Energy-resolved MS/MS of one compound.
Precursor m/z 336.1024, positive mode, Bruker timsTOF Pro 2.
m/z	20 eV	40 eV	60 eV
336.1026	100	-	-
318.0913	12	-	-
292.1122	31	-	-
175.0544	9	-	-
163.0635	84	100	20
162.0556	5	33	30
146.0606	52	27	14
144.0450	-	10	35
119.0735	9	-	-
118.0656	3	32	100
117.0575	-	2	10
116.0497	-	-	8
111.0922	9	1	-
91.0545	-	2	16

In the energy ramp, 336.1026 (C15H18N3O4S+) starts as the base peak and 118.0656 (C8H8N+) ends as it.
Question: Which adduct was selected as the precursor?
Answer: [M+H]+
Question: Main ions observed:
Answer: 318.0913 C15H16N3O3S+, 292.1122 C14H18N3O2S+, 163.0635 C9H9NO2+, 162.0556 C9H8NO2+, 146.0606 C9H8NO+, 144.0450 C9H6NO+, 118.0656 C8H8N+, 91.0545 C7H7+
Question: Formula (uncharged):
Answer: C15H17N3O4S
Question: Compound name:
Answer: 1-[(1-ethyl-2-methyl-1H-imidazol-4-yl)sulfonyl]-2,3-dihydro-1H-indole-5-carboxylic acid
Question: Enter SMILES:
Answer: CCn1cc(S(=O)(=O)N2CCc3cc(C(=O)O)ccc32)nc1C
